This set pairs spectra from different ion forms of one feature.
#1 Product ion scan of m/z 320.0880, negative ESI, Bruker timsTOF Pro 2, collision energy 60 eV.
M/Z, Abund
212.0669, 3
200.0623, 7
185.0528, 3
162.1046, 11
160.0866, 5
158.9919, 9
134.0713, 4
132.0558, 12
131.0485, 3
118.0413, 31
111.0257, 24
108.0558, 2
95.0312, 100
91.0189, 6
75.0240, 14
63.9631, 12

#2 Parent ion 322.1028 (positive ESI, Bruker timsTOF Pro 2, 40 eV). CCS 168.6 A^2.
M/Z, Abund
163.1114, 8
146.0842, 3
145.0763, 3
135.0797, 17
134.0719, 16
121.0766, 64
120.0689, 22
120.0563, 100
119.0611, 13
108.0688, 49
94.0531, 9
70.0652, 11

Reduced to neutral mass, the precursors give 321.0953 from 320.0880 as [M-H]-; 321.0955 from 322.1028 as [M+H]+.
Question: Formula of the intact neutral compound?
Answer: C15H16FN3O2S
Question: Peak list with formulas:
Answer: from the [M-H]- precursor, 132.0558 C7H6N3-; 118.0413 C6H4N3-; 95.0312 C6H4F-; 75.0240 C6H3-; 63.9631 O2S-
Question: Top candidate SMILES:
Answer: O=S(=O)(Nc1cccnc1N1CCCC1)c1cccc(F)c1
Question: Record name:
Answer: 3-fluoro-N-[2-(pyrrolidin-1-yl)pyridin-3-yl]benzene-1-sulfonamide
